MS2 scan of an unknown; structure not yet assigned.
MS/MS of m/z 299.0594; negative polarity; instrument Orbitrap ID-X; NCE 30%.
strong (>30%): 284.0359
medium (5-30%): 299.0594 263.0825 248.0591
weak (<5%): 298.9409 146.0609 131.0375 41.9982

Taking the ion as [M-H]-, the neutral mass is 299.0594 + 1.0073 = 300.0667 Da.
Only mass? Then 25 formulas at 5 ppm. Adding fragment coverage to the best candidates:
C7H15ClFN6O2P 0.0 ppm, 100%
C16H13ClN2O2 +0.4 ppm, 100%
C8H15Cl2FN6O -0.6 ppm, 100%
C15H13N2O3P +1.0 ppm, 95%
Fragment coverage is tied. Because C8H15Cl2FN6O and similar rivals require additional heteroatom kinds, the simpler C16H13ClN2O2 is chosen (+0.4 ppm; RDBE 11).
Explaining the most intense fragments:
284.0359 C15H9ClN2O2-, loss of a methyl radical (CH3)
263.0825 C16H11N2O2-, loss of hydrogen chloride (ClH)
248.0591 C15H8N2O2-, loss of CH4Cl
146.0609 C9H8NO-, loss of C7H4ClNO
41.9982 CNO-, loss of C15H12ClNO; cyanate
What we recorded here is N-(2-chlorophenyl)-5-methoxy-1H-indole-2-carboxamide, with formula C16H13ClN2O2 and SMILES COc1ccc2[nH]c(C(=O)Nc3ccccc3Cl)cc2c1.
